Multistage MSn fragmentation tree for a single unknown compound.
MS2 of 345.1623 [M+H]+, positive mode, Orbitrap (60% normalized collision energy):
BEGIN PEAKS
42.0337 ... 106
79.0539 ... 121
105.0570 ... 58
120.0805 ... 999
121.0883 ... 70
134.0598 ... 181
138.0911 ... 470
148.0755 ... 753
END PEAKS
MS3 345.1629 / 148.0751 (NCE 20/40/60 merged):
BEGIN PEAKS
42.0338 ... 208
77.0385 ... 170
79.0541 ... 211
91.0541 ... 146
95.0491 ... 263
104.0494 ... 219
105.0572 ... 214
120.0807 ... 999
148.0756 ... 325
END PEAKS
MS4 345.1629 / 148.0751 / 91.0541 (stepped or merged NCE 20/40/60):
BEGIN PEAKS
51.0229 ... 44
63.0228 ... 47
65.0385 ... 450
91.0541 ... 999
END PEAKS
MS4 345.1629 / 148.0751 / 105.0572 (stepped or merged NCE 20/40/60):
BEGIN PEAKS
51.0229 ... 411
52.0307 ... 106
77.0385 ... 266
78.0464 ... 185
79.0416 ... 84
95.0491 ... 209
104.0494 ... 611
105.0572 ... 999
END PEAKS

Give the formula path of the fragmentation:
C19H25N2O2S+, minus C10H15NOS gives C9H10NO+, minus C2H3NO gives C7H7+
C19H25N2O2S+, minus C10H15NOS gives C9H10NO+, minus C2H3O gives C7H7N+
Best-fit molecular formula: C19H24N2O2S. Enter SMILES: CN(C)c1cccc(C(=O)NCC2(c3ccsc3)CCOCC2)c1.
